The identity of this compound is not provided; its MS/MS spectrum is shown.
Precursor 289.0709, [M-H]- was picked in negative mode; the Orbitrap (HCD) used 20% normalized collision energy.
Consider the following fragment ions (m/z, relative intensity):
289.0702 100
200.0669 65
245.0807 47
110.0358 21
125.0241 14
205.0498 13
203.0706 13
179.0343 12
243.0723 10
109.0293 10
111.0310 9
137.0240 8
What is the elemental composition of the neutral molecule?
C15H14O6
What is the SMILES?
Oc1cc(O)c2c(c1)OC(c1ccc(O)c(O)c1)C(O)C2
Compound:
(+)-catechin
